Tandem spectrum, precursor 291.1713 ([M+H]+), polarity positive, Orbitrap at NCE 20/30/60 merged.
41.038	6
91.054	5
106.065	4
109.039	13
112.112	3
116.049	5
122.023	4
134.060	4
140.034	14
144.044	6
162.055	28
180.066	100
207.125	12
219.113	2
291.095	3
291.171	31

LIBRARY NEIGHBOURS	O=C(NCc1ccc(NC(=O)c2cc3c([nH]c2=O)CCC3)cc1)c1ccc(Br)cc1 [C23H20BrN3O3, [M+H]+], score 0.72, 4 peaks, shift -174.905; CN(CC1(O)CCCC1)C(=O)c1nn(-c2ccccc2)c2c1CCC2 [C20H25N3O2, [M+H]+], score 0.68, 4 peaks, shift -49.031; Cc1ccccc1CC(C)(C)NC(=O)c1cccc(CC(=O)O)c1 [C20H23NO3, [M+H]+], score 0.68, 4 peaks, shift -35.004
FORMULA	C16H22N2O3
PRECURSOR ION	C16H23N2O3+
FRAGMENTS	162.055 C9H8NO2+; 109.039 C5H5N2O+; 41.038 C3H5+
RDBE	7
SMILES	C(=O)(c1cccn(C2CC2)c1=O)N1CC(C)OC(C)C1C
